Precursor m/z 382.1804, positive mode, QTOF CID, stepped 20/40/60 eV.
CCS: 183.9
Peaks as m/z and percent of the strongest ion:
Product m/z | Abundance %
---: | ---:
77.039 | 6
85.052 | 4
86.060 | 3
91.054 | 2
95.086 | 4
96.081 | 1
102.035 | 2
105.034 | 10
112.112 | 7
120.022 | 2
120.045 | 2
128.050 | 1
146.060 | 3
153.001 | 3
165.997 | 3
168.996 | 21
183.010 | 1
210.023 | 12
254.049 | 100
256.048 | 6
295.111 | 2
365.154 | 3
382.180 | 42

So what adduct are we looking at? [M+H]+. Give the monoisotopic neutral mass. 381.1722. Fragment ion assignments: 254.049 C11H12NO4S+; 210.023 C9H8NO3S+; 168.996 C7H5O3S+; 112.112 C7H14N+; 105.034 C7H5O+; 95.086 C7H11+; 85.052 C4H7NO+; 77.039 C6H5+. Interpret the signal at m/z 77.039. C6H5+. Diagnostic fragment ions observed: 105.034 = benzoyl, 77.039 = phenyl. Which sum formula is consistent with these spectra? C18H27N3O4S. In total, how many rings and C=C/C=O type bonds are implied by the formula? 7. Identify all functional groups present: amide, primary amine, sulfonamide, benzene ring, piperidine, morpholine. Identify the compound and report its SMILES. CC1(C)CN(S(=O)(=O)c2ccccc2C(=O)N2CCOCC2)CCC1N. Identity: 3,3-dimethyl-1-[2-(morpholine-4-carbonyl)benzenesulfonyl]piperidin-4-amine.
